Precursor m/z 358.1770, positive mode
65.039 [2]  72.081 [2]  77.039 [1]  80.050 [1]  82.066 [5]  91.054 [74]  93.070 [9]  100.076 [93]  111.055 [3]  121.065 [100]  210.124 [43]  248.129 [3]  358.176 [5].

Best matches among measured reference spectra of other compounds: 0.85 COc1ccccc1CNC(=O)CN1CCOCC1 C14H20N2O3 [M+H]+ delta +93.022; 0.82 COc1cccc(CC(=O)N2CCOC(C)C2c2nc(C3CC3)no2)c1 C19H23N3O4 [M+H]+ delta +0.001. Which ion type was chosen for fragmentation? [M+H]+. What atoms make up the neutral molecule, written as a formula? C19H23N3O4. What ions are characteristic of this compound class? 100.076 = methylene-morpholinium; 91.054 = benzyl/tropylium. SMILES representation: COc1ccccc1CC(=O)N1CCOC(C)C1c1nc(C2CC2)no1. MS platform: Bruker timsTOF Pro 2. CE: 20/40/60 eV combined. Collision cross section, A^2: 184.2.
